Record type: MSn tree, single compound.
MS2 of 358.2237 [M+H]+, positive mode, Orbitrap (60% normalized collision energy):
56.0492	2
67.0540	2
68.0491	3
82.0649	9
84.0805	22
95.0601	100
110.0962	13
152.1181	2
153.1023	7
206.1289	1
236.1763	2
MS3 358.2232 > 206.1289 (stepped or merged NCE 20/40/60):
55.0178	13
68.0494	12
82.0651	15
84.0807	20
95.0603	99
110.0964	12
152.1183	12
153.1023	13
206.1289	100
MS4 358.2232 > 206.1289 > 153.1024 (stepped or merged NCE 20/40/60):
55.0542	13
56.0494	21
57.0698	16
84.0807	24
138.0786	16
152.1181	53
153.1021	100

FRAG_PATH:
C19H28N5O2+ -(C8H12N2O)-> C11H16N3O+ -(C3H3N)-> C8H13N2O+
formula: C19H27N5O2
smiles: C1CN(C(=O)C(C)n2cccn2)CC1COc1ccc(C(C)(C)C)nn1
